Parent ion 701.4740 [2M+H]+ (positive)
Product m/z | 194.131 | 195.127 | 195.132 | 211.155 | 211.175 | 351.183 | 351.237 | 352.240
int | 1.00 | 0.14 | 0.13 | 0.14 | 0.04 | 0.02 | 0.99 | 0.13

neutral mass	350.2318
formula	C18H30N4O3
fragments	351.237 C18H31N4O3+, 211.155 C10H19N4O+
name	N-[(1R,2R)-2-[(4-methyl-5-oxo-4,5-dihydro-1H-1,2,4-triazol-3-yl)methyl]cyclohexyl]-3-(oxan-4-yl)propanamide
smiles	Cn1c(CC2CCCCC2NC(=O)CCC2CCOCC2)n[nH]c1=O
instrument	Bruker timsTOF Pro 2
collision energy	60 eV
ccs	264.6
